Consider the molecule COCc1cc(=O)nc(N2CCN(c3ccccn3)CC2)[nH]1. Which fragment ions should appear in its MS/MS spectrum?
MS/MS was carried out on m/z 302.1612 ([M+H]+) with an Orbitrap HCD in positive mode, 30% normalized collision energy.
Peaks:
mz | Abund
---: | ---:
182.0924 | 100
121.0759 | 89
302.1613 | 56
147.0915 | 15
168.0768 | 4
150.0662 | 4
208.1077 | 3
122.0712 | 3
